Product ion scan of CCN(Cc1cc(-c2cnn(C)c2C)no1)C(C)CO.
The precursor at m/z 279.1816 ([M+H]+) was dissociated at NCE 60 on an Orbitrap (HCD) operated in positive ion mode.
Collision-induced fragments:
122.0708 2
116.1066 36
59.0489 14
58.0648 100
41.0384 2
